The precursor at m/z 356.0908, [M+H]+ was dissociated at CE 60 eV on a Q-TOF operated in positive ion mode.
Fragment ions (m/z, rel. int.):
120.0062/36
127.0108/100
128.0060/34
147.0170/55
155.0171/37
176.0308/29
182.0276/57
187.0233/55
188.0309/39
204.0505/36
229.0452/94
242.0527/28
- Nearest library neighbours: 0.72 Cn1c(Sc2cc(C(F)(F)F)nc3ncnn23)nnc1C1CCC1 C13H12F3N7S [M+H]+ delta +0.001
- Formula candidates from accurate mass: C13H12F3N7S (+2.3 ppm), C10H19ClN5O5P (+6.5 ppm), C16H19FNO3PS (+7.9 ppm), C12H20ClFN3O4P (-8.1 ppm); 109 CHNOPSFCl formulas within 10 ppm
- Which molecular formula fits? C13H12F3N7S
- Fragment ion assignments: 187.0233 C6H2F3N4+
- Degree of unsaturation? 10
- Substructure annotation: pyrimidine; trifluoromethyl
- SMILES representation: FC(F)(F)c1cc(Sc2nnc3n2CCCCC3)n2ncnc2n1
